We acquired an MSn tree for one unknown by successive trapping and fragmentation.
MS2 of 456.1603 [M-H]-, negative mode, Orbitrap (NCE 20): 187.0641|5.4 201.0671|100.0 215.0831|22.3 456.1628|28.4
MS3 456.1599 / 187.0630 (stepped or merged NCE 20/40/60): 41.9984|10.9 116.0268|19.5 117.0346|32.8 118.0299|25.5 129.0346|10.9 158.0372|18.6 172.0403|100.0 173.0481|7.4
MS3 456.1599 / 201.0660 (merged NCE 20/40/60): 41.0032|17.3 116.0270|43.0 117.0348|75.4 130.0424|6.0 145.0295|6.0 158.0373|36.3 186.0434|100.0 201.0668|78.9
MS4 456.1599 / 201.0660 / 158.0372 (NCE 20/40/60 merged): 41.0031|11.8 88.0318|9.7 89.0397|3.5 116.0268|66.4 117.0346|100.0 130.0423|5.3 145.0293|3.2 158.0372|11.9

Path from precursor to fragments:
C23H26N3O5S-, minus C12H17NO3S gives C11H9N2O2-, minus CH3N2 gives C10H6O2-
{"formula": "C23H27N3O5S", "smiles": "COc1ccc(-c2ccc(=O)n(CCNS(=O)(=O)c3cc(C)c(OC)c(C)c3C)n2)cc1"}
